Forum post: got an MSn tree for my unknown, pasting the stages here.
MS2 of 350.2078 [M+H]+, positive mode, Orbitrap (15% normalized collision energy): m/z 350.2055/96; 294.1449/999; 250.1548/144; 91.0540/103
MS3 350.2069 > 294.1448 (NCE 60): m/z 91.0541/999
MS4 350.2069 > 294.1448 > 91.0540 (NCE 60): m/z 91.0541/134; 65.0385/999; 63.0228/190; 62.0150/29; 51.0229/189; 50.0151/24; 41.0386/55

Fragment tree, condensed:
C18H28N3O4+ -(C4H8)-> C14H20N3O4+ -(C7H13N3O4)-> C7H7+
1. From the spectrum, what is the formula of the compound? C18H27N3O4
2. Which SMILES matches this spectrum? CC(C)(C)OC(=O)N1CCC(NC(=O)OCc2ccccc2)C(N)C1
